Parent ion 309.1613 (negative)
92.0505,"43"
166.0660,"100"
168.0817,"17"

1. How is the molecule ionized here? [M-H]-
2. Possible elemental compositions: C19H22N2O2 (+1.4 ppm), C14H23ClN6 (+4.2 ppm), C11H27ClN6S (-6.7 ppm), C16H26N2O2S (-9.4 ppm); 25 CHNOPSFCl formulas within 10 ppm
3. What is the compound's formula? C19H22N2O2
4. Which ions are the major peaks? 168.0817 C12H10N-, 166.0660 C12H8N-, 92.0505 C6H6N-
5. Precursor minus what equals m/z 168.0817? C7H11NO2
6. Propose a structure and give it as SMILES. O=C(NCC1CCCOC1)c1ccccc1Nc1ccccc1
7. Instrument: Bruker timsTOF Pro 2
8. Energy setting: 60 eV
9. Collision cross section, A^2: 187.2
